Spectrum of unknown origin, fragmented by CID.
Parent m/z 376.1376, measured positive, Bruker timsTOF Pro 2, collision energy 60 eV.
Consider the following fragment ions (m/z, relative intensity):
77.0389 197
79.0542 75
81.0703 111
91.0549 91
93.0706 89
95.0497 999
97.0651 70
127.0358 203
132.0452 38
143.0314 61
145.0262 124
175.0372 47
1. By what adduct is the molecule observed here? [M+H]+
2. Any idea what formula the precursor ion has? C17H21F3NO5+
3. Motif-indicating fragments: 77.0389 = phenyl
4. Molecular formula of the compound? C17H20F3NO5
5. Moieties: carboxylic acid; amide; benzene ring; trifluoromethyl
6. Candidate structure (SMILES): O=C(COc1ccccc1C(F)(F)F)NCC(C(=O)O)C1CCOCC1
